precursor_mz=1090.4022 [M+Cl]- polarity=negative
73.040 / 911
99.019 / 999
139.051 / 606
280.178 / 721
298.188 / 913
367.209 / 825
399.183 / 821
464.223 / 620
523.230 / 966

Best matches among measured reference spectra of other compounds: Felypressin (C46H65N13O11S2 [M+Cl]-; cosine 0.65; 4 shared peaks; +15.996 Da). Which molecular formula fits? C46H65N13O12S2. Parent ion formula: C46H65ClN13O12S2-. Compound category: Carboxylic acids and derivatives / Amino acids, peptides, and analogues. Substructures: amide; lactam; phenol; primary amine; benzene ring; pyrrolidine. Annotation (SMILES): NCCCCC(NC(=O)C1CCCN1C(=O)C1CSSCC(N)C(=O)NC(Cc2ccc(O)cc2)C(=O)NC(Cc2ccccc2)C(=O)NC(CCC(N)=O)C(=O)NC(CC(N)=O)C(=O)N1)C(=O)NCC(N)=O. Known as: Lypressin. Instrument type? Orbitrap ID-X. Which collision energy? merged NCE 20/30/60.
